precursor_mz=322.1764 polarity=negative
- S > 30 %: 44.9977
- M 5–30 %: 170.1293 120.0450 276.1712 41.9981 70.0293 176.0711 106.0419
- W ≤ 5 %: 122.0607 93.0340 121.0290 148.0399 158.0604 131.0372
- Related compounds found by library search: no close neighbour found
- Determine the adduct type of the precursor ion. [M+HCOO]-
- Theoretical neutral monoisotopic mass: 277.1790
- Possible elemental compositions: C10H24ClN7 (+0.1 ppm), C8H20FN9O (+2.6 ppm), C15H23N3O2 (-3.0 ppm)
- Deduce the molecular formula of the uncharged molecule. C15H23N3O2
- Fragmentation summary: 276.1712 C15H22N3O2-; 170.1293 C8H16N3O-; 120.0450 C7H6NO-; 70.0293 C3H4NO-; 41.9981 CNO-
- Diagnostic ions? 41.9981 = cyanate
- SMILES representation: CC(C(=O)NCc1cccc(O)c1)N1CCN(C)CC1
- Instrument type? Orbitrap ID-X
- Which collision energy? NCE 60
